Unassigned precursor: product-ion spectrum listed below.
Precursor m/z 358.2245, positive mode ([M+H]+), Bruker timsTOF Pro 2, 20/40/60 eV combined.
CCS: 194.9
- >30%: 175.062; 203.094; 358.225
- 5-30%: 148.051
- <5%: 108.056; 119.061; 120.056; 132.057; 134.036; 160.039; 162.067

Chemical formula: C19H27N5O2
Predicted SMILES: CCOC1CC2(CCN(C(=O)c3cn(CC)nc3-c3cnn(C)c3)C2)C1
